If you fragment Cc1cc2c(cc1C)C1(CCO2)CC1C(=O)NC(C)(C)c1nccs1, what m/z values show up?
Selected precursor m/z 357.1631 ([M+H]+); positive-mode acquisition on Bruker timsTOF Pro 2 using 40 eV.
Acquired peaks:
**+++ (> 30 %)** 126.038 [C6H8NS+] / 200.084 [C13H12O2+] / 215.108 [C14H15O2+]
**++ (5–30 %)** 159.082 [C11H11O+] / 159.118 [C12H15+] / 172.089 [C12H12O+] / 173.097 [C12H13O+] / 185.061 [C12H9O2+] / 187.113 [C13H15O+]
**+ (≤ 5 %)** 98.007 / 145.102 [C11H13+] / 182.074 [C13H10O+] / 197.097 [C14H13O+]
